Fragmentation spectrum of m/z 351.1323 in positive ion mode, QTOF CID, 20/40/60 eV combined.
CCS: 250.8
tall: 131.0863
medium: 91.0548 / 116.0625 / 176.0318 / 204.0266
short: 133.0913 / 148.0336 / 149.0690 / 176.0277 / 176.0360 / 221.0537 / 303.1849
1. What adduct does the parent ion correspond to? [M+H]+
2. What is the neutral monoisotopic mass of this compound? 350.1242
3. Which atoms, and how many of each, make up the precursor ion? C18H18F3N2O2+
4. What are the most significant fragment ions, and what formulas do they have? 221.0537 C8H8F3N2O2+, 204.0266 C8H5F3NO2+, 176.0318 C7H5F3NO+, 149.0690 C8H9N2O+, 116.0625 C9H8+
5. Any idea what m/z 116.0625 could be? C9H8+
6. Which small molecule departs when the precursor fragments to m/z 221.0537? C10H10
7. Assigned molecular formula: C18H17F3N2O2
8. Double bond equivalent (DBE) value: 10
9. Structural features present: amide; benzene ring; pyridine; trifluoromethyl
10. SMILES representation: O=C(Cn1cc(C(F)(F)F)ccc1=O)NC1CCCc2ccccc21
